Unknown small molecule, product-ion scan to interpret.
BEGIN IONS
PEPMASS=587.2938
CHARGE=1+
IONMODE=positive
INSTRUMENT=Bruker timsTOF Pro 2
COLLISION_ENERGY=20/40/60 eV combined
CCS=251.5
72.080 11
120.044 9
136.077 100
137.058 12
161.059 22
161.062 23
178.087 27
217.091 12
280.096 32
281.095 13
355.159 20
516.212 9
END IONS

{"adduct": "[2M+H]+", "precursor_ion": "C32H41F2N2O6+", "fragments": "178.087 C10H12NO2+, 161.059 C10H9O2+, 137.058 C8H9O2+, 120.044 C7H6NO+, 72.080 C4H10N+", "formula": "C16H20FNO3", "name": "4-(2-fluorophenyl)-1-[(2S,4S)-2-(hydroxymethyl)-4-methoxypyrrolidin-1-yl]but-3-en-1-one", "smiles": "c1cccc(C=CCC(=O)N2CC(OC)CC2CO)c1F"}
